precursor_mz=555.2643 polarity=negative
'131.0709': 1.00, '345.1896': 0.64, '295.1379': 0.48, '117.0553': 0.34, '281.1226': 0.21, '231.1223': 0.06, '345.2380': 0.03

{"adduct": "[M+HCOO]-", "neutral_mass": "510.2676", "candidate_formulas": "C23H39ClN8OS (+1.0 ppm), C20H37ClF6N6 (-2.2 ppm), C23H42O12 (-3.0 ppm), C18H39FN10O2S2 (-4.3 ppm); 109 CHNOPSFCl formulas within 5 ppm", "formula": "C23H42O12", "fragments": "345.1896 C17H29O7-, 295.1379 C12H23O8-, 281.1226 C11H21O8-, 131.0709 C6H11O3-, 117.0553 C5H9O3-", "class": "Peptidomimetics / Depsipeptides", "groups": "ester; alcohol", "smiles": "CCC(C)C(O)C(=O)OC(C(=O)OC(C(=O)OCC(O)C(O)C(O)C(O)CO)C(C)CC)C(C)C", "instrument": "Orbitrap ID-X", "collision_energy": "NCE 15%"}
